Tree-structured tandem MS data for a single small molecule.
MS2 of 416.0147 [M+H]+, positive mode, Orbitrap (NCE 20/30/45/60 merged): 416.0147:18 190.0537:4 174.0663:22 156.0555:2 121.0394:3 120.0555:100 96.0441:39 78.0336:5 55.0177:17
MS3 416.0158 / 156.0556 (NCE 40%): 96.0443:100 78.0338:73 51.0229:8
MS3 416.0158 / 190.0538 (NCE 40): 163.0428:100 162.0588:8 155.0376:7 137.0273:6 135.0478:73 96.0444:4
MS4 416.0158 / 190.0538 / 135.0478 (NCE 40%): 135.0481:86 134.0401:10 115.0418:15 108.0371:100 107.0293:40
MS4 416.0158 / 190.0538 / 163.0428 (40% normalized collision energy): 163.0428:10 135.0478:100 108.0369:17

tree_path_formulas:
C17H12BrFN5O2+, minus C8H6BrFN2O2 gives C9H6N3+
C17H12BrFN5O2+, minus C7H5BrN3O gives C10H7FN2O+, minus C2HNO gives C8H6FN+
C17H12BrFN5O2+, minus C7H5BrN3O gives C10H7FN2O+, minus CHN gives C9H6FNO+
1. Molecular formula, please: C17H11BrFN5O2
2. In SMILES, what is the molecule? Fc1ccc(Br)cc1-c1noc(CCc2nc(-c3ccccn3)no2)n1
